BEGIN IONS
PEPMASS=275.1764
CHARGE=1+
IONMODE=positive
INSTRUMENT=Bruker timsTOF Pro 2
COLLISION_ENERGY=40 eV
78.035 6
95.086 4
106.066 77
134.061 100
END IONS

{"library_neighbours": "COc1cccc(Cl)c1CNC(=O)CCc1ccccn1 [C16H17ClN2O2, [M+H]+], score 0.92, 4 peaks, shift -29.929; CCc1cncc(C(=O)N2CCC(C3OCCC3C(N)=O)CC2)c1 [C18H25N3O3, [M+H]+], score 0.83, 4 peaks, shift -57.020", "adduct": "[M+H]+", "candidate_formulas": "C16H22N2O2 (+3.6 ppm), C11H23ClN6 (+6.8 ppm), C13H26N2O2S (-8.7 ppm); 10 CHNOPSFCl formulas within 10 ppm", "formula": "C16H22N2O2", "precursor_ion": "C16H23N2O2+", "fragments": "134.061 C8H8NO+, 106.066 C7H8N+, 95.086 C7H11+, 78.035 C5H4N+", "smiles": "O=C(CCc1ccccn1)NCC12CCCC1OCC2", "name": "rac-N-{[(3aR,6aR)-hexahydro-2H-cyclopenta[b]furan-3a-yl]methyl}-3-(pyridin-2-yl)propanamide"}
